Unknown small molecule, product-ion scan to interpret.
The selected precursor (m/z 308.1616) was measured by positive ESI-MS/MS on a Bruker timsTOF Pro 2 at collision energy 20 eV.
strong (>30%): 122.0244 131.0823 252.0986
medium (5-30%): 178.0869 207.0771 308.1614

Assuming [M+H]+, what neutral mass results? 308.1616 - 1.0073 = 307.1543 Da.
Within 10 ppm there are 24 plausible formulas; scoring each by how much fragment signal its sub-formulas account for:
C15H21N3O4 +3.6 ppm, 100%
C13H23F2N3OS +4.3 ppm, 48%
C10H22ClN7O2 +6.4 ppm, 76%
C9H22N7O3P +7.0 ppm, 100%
Candidate C15H21N3O4 preferred (+3.6 ppm, RDBE 7); candidates such as C9H22N7O3P achieve the same coverage only with more heteroatom kinds.
Working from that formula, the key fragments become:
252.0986 C11H14N3O4+, loss of butene (C4H8)
207.0771 C10H11N2O3+, loss of C5H11NO
178.0869 C10H12NO2+, loss of C5H10N2O2
131.0823 C5H11N2O2+, loss of C10H11NO2
122.0244 C6H4NO2+, loss of C9H18N2O2
Possible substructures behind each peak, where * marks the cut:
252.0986 *Oc1ccc(C(=O)N2CCOC(C(N)=O)C2)cn1
207.0771 *Oc1ccc(C(=O)N2CCOC(*)C2)cn1
178.0869 *C(=O)c1ccc(OCC(C)C)nc1
131.0823 *N1CCOC(C(N)=O)C1
The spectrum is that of 4-[6-(2-methylpropoxy)pyridine-3-carbonyl]morpholine-2-carboxamide, C15H21N3O4, SMILES CC(C)COc1ccc(C(=O)N2CCOC(C(N)=O)C2)cn1.
